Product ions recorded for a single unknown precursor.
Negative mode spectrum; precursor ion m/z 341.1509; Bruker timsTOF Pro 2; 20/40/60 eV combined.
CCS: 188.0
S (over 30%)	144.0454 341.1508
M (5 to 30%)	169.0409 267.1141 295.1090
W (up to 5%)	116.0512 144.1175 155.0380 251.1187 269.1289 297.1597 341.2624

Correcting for [M-H]-, the parent compound comes out at 341.1509 + 1.0073 = 342.1582 Da.
There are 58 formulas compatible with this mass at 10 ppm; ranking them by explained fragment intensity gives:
C19H22N2O4 +0.6 ppm, 94%
C13H23N6O3P +3.7 ppm, 94%
C12H19FN8O3 +5.1 ppm, 91%
C14H23ClN6O2 +3.1 ppm, 88%
Tie-break: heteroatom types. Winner C19H22N2O4 (+0.6 ppm, RDBE 10); runner-up C13H23N6O3P needs more element kinds.
Interpretation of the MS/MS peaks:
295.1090 C17H15N2O3-, loss of ethanol (C2H6O)
267.1141 C16H15N2O2-, loss of C3H6O2
251.1187 C16H15N2O-, loss of C3H6O3
169.0409 C10H5N2O-, loss of C9H16O3
155.0380 C10H5NO-, loss of C9H16NO3
144.0454 C9H6NO-, loss of C10H15NO3
116.0512 C8H6N-, loss of C11H15NO4
Rough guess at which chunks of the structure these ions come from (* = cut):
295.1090 *C(=O)C1(NC(=O)c2cc3ccccc3c(=O)[nH]2)CCCCC1
267.1141 *C1(NC(=O)c2cc3ccccc3c(=O)[nH]2)CCCCC1
144.0454 *c1cc2ccccc2c(=O)[nH]1
Compound: ethyl 1-(1-oxo-1,2-dihydroisoquinoline-3-amido)cyclohexane-1-carboxylate. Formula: C19H22N2O4. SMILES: CCOC(=O)C1(NC(=O)c2cc3ccccc3c(=O)[nH]2)CCCCC1.
